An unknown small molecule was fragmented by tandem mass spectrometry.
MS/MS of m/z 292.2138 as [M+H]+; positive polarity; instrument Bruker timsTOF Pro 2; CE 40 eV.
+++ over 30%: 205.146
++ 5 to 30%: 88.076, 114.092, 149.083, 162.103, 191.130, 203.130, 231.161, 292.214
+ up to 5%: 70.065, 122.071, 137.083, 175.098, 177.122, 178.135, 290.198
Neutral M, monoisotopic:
291.2059
Which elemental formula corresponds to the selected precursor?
C15H26N5O+
Base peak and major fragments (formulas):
231.161 C13H19N4+; 205.146 C11H17N4+; 203.130 C11H15N4+; 162.103 C9H12N3+; 88.076 C4H10NO+
Looking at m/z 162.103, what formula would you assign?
C9H12N3+
Fragment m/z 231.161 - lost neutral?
C2H7NO
State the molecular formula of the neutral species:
C15H25N5O
Index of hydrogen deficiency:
6
Anyone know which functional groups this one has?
alcohol, tertiary amine, aniline nitrogen, piperidine, piperazine, pyrimidine
Resolved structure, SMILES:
OCCN1CCN(c2ccnc(N3CCCCC3)n2)CC1
